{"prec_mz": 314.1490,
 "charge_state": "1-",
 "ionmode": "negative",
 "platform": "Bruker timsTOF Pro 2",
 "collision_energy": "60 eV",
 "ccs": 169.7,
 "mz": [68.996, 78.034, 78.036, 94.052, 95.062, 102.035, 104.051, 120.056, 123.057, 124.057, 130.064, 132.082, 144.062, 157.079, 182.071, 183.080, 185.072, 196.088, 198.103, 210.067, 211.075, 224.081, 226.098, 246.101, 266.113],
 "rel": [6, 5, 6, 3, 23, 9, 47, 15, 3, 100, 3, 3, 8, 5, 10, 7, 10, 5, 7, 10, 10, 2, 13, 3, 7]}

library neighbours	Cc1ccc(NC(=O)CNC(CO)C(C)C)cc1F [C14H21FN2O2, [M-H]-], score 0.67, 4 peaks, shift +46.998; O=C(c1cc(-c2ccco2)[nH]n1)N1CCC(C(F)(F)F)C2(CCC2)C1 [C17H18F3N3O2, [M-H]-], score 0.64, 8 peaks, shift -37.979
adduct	[M-H]-
formula	C15H20F3N3O
fragments	185.072 C11H9N2O-, 120.056 C6H6N3-, 104.051 C7H6N-
smiles	Cc1nc(C(=O)N2CCC(C(F)(F)F)C3(CCC3)C2)c(C)[nH]1
